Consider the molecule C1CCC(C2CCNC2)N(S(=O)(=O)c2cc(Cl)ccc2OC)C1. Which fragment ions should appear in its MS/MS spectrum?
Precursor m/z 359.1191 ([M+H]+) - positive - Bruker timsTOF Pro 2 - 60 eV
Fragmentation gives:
strong (>30%): 77.0389 111.0000
medium (5-30%): 82.0654 84.0811 96.0811 110.0970 113.0159 125.9872 129.0105 136.1134 157.0055 204.9727
Ion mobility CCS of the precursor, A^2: 179.4
